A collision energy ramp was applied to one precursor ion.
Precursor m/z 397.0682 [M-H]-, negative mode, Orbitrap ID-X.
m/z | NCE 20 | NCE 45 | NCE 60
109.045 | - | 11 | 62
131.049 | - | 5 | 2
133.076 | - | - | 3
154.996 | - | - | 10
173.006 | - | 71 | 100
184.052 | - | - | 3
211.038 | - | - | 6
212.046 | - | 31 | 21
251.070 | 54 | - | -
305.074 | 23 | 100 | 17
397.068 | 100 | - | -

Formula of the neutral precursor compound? C17H19FN2O4S2. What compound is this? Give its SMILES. Cc1ccc(N2CCCS2(=O)=O)cc1NS(=O)(=O)c1ccc(F)cc1C.
